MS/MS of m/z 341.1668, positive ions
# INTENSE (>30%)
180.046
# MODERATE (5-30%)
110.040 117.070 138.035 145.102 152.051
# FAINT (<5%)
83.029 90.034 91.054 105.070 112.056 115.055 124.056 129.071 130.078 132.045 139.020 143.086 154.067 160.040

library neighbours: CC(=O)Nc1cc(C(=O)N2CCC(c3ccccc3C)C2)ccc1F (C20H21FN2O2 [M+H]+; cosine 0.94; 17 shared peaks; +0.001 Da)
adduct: [M+H]+
formula: C20H21FN2O2
smiles: O=C(NCC1(c2ccccc2C)CC1)c1ccc(F)c(NC(C)=O)c1
instrument: Bruker timsTOF Pro 2
collision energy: 40 eV
ccs: 182.9
